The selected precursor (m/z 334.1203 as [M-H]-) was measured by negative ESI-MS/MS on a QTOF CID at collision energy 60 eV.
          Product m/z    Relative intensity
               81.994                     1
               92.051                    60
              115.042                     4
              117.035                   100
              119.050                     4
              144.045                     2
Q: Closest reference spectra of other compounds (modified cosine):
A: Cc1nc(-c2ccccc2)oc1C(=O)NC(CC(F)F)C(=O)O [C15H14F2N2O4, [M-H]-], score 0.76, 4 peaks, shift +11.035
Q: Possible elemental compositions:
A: C19H17N3O3 (+1.7 ppm), C8H20ClF2N7O3 (-2.5 ppm), C19H20ClF2N (+7.0 ppm); 58 CHNOPSFCl formulas within 10 ppm
Q: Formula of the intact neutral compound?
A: C19H17N3O3
Q: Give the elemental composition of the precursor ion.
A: C19H16N3O3-
Q: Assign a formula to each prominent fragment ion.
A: 119.050 C8H7O-, 117.035 C8H5O-, 92.051 C6H6N-
Q: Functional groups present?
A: amide; benzene ring
Q: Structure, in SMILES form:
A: Cc1nc(-c2ccccc2)oc1C(=O)NCC(=O)Nc1ccccc1
Q: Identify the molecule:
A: 2-[(4-methyl-2-phenyl-1,3-oxazol-5-yl)formamido]-N-phenylacetamide
